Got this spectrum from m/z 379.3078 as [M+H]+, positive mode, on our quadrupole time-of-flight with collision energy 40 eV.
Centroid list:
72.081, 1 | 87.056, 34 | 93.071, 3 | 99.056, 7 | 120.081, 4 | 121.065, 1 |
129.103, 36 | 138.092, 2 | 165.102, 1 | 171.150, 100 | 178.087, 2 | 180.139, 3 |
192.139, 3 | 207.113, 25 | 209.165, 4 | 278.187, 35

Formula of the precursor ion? C21H39N4O2+
Annotate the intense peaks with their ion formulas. 278.187 C15H24N3O2+; 209.165 C12H21N2O+; 207.113 C11H15N2O2+; 171.150 C9H19N2O+; 129.103 C6H13N2O+; 120.081 C8H10N+; 99.056 C4H7N2O+; 87.056 C3H7N2O+
What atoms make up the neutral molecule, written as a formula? C21H38N4O2
Which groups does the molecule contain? amide; tertiary amine; urea; piperidine
Annotation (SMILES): CC(C)N(CCNC(=O)N1CCC2(CC1)CC2C(=O)N(C)C1CC1)C(C)C
